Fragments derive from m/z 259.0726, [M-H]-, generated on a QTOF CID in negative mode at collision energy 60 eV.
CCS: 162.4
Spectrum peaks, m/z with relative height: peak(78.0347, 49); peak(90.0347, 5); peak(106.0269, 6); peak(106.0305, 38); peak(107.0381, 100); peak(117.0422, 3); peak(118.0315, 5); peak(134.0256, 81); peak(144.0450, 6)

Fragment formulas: 134.0256 C7H4NO2-, 107.0381 C6H5NO-, 78.0347 C5H4N-. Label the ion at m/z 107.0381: C6H5NO-. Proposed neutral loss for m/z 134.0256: C6H7NO2. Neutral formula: C13H12N2O4. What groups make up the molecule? amide, benzene ring, furan. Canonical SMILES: c1(C(=O)Nc2ccc(OCC(N)=O)cc2)ccoc1.
